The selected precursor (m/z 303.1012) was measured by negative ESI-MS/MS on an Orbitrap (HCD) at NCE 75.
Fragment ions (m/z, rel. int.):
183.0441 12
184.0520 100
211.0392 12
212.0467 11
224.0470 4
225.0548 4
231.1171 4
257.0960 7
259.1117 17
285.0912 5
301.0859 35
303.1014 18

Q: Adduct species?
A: [M-H]-
Q: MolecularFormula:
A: C20H16O3
Q: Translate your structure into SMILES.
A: O=C1CCc2cccc3c(O)c(Cc4ccccc4)c(O)c1c23
